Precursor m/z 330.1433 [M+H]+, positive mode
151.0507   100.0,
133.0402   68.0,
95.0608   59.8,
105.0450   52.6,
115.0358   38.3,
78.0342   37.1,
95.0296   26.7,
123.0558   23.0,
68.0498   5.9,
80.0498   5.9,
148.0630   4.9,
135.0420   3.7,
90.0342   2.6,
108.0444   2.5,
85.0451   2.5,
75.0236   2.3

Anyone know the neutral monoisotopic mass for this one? 329.1351. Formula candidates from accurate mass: C12H28ClN3OS2 (-0.6 ppm), C11H24ClN3O6 (+2.0 ppm), C15H18F3N3O2 (+2.8 ppm), C13H26F2NO2PS (-9.0 ppm), C21H16FN3 (+9.7 ppm); 48 CHNOPSFCl formulas within 10 ppm. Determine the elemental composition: C15H18F3N3O2. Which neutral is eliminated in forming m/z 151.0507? C8H12F3N. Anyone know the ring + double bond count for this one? 7. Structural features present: urea; pyridine; piperidine; pyrrolidine; trifluoromethyl. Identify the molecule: (1R,5S,6R)-N-(2-ethoxy-5-methylpyridin-3-yl)-6-(trifluoromethyl)-3-azabicyclo[3.1.0]hexane-3-carboxamide. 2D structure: CCOc1ncc(C)cc1NC(=O)N1CC2C(C1)C2C(F)(F)F. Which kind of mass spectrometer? Bruker timsTOF Pro 2. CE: 60 eV. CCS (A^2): 179.8.
